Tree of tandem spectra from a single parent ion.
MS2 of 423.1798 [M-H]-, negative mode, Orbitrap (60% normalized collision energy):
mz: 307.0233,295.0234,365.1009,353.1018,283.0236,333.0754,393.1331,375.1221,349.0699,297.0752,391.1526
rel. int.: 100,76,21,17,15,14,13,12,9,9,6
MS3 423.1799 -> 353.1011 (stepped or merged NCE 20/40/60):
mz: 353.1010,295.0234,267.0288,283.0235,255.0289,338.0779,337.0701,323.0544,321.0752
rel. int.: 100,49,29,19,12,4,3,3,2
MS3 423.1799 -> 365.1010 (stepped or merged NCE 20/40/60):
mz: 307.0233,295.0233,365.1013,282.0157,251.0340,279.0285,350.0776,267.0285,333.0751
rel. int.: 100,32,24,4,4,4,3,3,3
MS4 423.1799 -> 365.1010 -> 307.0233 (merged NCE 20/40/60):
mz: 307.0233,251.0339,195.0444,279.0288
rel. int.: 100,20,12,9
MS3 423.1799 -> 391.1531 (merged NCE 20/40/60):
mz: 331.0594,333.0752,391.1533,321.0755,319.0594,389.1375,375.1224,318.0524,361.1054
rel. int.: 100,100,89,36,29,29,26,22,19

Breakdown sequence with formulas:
C25H27O6- -(C5H10)-> C20H17O6-
C25H27O6- -(C4H10)-> C21H17O6- -(C4H10)-> C17H7O6-
C25H27O6- -(CH4O)-> C24H23O5-
{"formula": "C25H28O6", "name": "beta-Mangostin", "smiles": "COc1cc2oc3cc(O)c(OC)c(CC=C(C)C)c3c(=O)c2c(O)c1CC=C(C)C", "reported_from": "Garcinia mangostana, Cratoxylum cochinchinense, Garcinia fusca and 5 more"}
